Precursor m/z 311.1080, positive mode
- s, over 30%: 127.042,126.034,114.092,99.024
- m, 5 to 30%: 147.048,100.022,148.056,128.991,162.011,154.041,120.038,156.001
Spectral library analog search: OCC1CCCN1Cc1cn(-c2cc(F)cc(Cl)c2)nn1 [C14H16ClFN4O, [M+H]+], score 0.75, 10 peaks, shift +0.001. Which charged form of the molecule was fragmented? [M+H]+. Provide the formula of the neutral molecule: C14H16ClFN4O. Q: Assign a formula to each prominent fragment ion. 154.041 C9H4N3+; 128.991 C6H3ClF+; 114.092 C6H12NO+. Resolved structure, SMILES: OC1CCN(Cc2cn(-c3ccc(Cl)cc3F)nn2)CC1. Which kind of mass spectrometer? Bruker timsTOF Pro 2. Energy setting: 60 eV. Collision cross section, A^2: 175.4.
